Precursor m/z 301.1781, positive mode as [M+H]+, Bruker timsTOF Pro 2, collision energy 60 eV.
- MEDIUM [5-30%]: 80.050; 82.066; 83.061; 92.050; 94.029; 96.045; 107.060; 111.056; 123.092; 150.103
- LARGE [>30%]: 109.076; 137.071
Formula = C15H20N6O
Smiles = COc1cc(N2CCN(c3nc(C)ncc3C)CC2)ncn1
